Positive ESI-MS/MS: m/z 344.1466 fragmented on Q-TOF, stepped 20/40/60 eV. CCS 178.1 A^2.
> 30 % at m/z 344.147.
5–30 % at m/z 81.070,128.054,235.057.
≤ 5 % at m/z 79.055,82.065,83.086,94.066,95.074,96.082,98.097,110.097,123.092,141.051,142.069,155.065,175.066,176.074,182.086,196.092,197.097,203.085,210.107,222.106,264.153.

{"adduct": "[M+H]+", "fragments": "210.107 C10H16N3S+, 142.069 C7H12NS+, 128.054 C6H10NS+, 96.082 C6H10N+, 81.070 C6H9+", "formula": "C15H25N3O2S2", "rdbe": "5", "groups": "aniline nitrogen; piperidine", "smiles": "CS(=O)(=O)CC1CCCN(c2nc(C3CCCCC3)ns2)C1"}
